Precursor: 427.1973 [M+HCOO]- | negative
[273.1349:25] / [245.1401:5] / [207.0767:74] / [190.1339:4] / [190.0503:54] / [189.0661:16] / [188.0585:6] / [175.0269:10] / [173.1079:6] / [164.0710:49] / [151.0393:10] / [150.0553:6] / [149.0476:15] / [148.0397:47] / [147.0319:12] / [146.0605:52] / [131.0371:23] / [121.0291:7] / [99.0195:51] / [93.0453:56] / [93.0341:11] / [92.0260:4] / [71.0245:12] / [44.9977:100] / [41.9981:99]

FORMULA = C21H26N4O3
FRAGMENTS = 207.0767 C10H11N2O3-, 190.0503 C10H8NO3-, 164.0710 C9H10NO2-, 148.0397 C8H6NO2-, 146.0605 C9H8NO-, 99.0195 C3H3N2O2-, 93.0453 C5H5N2-, 41.9981 CNO-
DIAGNOSTIC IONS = 41.9981 = cyanate
GROUPS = amide; methoxy; benzene ring; pyridine; piperidine
SMILES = C1CN(c2ccncc2)CCC1CNC(=O)CNC(=O)c1cccc(OC)c1
INSTRUMENT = Orbitrap ID-X
COLLISION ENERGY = NCE 60%
